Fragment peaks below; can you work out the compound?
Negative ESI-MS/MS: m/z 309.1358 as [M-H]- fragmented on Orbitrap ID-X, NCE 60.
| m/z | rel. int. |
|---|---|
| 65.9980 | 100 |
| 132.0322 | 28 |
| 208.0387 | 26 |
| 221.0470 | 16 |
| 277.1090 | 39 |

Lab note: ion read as [M-H]-, so M = 309.1358 + 1.0073 = 310.1431 Da.
Against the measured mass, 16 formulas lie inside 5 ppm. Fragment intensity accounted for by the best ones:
C8H20FN8O2P 0.0 ppm, 88%
C17H18N4O2 +0.3 ppm, 100%
C9H20ClFN8O -0.6 ppm, 88%
C12H18F4N4O +4.5 ppm, 92%
With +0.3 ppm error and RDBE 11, C17H18N4O2 fits the fragments better than the alternatives.
The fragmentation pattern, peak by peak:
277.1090 C16H13N4O-, loss of methanol (CH4O)
221.0470 C12H5N4O-, loss of C5H12O
208.0387 C11H4N4O-, loss of C6H13O
65.9980 C3NO-, loss of C14H17N3O
Candidate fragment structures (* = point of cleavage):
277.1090 *C(=O)C(C#N)c1nc2ccccc2nc1N1CCCCC1
65.9980 *C(=O)C(*)C#N
Best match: methyl cyano[3-(1-piperidinyl)-2-quinoxalinyl]acetate (C17H18N4O2), SMILES COC(=O)C(C#N)c1nc2ccccc2nc1N1CCCCC1
